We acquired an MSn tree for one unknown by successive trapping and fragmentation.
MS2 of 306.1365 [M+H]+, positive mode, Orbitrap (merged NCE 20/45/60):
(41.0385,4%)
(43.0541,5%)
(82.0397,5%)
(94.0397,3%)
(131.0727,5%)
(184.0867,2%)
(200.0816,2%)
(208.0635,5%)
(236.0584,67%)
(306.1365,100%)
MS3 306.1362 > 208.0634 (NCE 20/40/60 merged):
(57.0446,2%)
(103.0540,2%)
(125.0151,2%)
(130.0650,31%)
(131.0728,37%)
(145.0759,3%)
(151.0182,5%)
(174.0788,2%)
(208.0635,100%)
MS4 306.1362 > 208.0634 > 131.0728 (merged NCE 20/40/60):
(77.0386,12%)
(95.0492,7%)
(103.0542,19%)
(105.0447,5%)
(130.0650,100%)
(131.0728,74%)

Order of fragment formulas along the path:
C16H21ClN3O+ -(C6H10O)-> C10H11ClN3+
formula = C16H20ClN3O
smiles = Cc1c(Cl)cccc1-n1ccnc(NCCC(C)C)c1=O
